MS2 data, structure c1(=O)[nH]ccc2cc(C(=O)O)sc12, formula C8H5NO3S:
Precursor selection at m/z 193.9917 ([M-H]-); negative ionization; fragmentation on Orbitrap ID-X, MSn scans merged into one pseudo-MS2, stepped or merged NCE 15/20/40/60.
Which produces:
	41.9983 6
	56.9803 7
	57.9755 3
	80.9803 27
	82.9960 4
	90.0348 6
	122.0069 8
	150.0016 100
